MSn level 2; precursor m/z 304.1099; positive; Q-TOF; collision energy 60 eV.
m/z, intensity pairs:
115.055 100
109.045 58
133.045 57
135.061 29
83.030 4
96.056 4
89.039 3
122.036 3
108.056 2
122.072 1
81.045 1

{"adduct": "[M+H]+", "neutral_mass": "303.1019", "precursor_ion": "C15H15FN3O3+", "fragments": "135.061 C9H8F+, 133.045 C9H6F+, 115.055 C9H7+, 109.045 C7H6F+, 89.039 C7H5+", "diagnostic_ions": "109.045 = fluorobenzyl", "formula": "C15H14FN3O3", "rdbe": "10", "groups": "carboxylic acid, amide, benzene ring, pyrazole, aryl fluoride", "name": "2-{3-[1-(2-fluorophenyl)cyclopropaneamido]-1H-pyrazol-1-yl}acetic acid", "smiles": "c1ccc(C2(C(=O)Nc3ccn(CC(=O)O)n3)CC2)c(F)c1"}
